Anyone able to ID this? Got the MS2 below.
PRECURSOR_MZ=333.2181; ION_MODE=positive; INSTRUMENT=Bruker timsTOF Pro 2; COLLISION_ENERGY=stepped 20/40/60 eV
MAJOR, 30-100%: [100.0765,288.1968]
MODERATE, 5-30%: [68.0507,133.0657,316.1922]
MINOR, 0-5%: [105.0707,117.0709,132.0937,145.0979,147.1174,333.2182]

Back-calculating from [M+H]+, 333.2181 - 1.0073 yields a neutral mass of 332.2108 Da.
Within 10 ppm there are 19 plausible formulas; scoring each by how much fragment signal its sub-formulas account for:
C12H28N8OS +0.4 ppm, 84%
C16H29FN2O4 -0.9 ppm, 82%
C19H28N2O3 +2.5 ppm, 95%
C13H29N6O2P +5.6 ppm, 86%
C12H25FN8O2 +7.1 ppm, 86%
Consensus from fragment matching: C19H28N2O3 (+2.5 ppm error, RDBE 7).
Reading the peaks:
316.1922 C19H26NO3+, loss of ammonia (H3N)
288.1968 C18H26NO2+, loss of formamide (or NH3 + CO) (CH3NO)
133.0657 C9H9O+, loss of C10H20N2O2
100.0765 C5H10NO+, loss of C14H19NO2
68.0507 C4H6N+, loss of C15H23NO3
Fragment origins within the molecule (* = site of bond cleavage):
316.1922 *C(=O)C1CC(OC)CN1C(=O)CCc1ccc(C(C)(C)C)cc1
288.1968 *C1CC(OC)CN1C(=O)CCc1ccc(C(C)(C)C)cc1
133.0657 *C(=O)CCc1ccc(*)cc1
100.0765 *C1CC(OC)CN1*
The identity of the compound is COC1CC(C(N)=O)N(C(=O)CCc2ccc(C(C)(C)C)cc2)C1, formula C19H28N2O3.
